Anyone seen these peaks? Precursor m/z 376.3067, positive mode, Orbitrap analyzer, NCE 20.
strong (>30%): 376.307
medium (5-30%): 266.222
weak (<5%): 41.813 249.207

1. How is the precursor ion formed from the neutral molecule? [M+H]+
2. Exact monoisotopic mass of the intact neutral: 375.2998
3. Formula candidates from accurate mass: C21H45NS2 (+0.2 ppm), C21H37N5O (-1.0 ppm), C20H41NO5 (+2.5 ppm), C18H38FN5O2 (-4.1 ppm)
4. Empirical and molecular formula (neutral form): C21H37N5O
5. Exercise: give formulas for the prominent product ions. 266.222 C15H28N3O+; 249.207 C14H25N4+
6. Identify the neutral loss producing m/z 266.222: C6H10N2
7. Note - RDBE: 6
8. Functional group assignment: amide; tertiary amine; imidazole
9. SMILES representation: CC(C(=O)N1CCCCCC1)N1CCCN(Cc2nccn2C(C)C)CC1
